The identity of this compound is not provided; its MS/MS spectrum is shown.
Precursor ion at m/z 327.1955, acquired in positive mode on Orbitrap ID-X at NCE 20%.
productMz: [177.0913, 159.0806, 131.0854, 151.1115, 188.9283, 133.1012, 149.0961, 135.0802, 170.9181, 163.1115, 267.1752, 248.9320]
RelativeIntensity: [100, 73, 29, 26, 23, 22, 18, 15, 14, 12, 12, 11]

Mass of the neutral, [M+H]+ basis: 327.1955 - 1.0073 = 326.1882 Da
Mass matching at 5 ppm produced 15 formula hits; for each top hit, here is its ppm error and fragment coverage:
C21H26O3 +0.1 ppm, 87%
C14H26N6OS -2.0 ppm, 83%
C15H27N4O2P +3.3 ppm, 87%
C18H27FO4 -3.4 ppm, 66%
C14H23FN6O2 +4.8 ppm, 87%
Fragment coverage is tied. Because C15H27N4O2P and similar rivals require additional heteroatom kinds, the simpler C21H26O3 is chosen (+0.1 ppm; RDBE 9).
The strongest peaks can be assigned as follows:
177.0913 C11H13O2+, loss of C10H14O
159.0806 C11H11O+, loss of C10H16O2
151.1115 C10H15O+, loss of C11H12O2
149.0961 C10H13O+, loss of C11H14O2
135.0802 C9H11O+, loss of C12H16O2
133.1012 C10H13+, loss of C11H14O3
131.0854 C10H11+, loss of C11H16O3
Substructures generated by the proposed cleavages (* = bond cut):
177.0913 *C=CC(C)=CC=CC(C)=CC(=O)O
151.1115 *c1c(C)cc(OC)c(C)c1C
149.0961 *c1c(C)cc(OC)c(C)c1C
133.1012 *C=CC(C)=CC=CC(C)=C*
On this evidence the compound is Acitretin (C21H26O3), SMILES COc1cc(C)c(C=CC(C)=CC=CC(C)=CC(=O)O)c(C)c1C.
Class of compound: Lipids and lipid-like molecules > Prenol lipids > Retinoids
